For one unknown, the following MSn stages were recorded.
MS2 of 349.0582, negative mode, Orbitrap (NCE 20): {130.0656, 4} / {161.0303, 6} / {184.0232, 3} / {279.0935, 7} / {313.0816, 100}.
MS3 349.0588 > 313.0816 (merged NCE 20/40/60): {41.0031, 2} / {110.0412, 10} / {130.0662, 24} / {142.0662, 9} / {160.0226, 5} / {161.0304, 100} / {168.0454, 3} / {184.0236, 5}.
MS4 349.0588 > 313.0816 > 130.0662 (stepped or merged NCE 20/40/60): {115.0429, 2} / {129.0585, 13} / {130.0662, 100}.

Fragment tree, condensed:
C17H15ClFN2OS- -(ClH)-> C17H14FN2OS- -(C8H6FNOS)-> C9H8N-
Q: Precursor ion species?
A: [M+Cl]-
Q: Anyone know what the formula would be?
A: C17H15FN2OS
Q: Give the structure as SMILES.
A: Cc1[nH]c2ccccc2c1SCC(=O)Nc1ccc(F)cc1
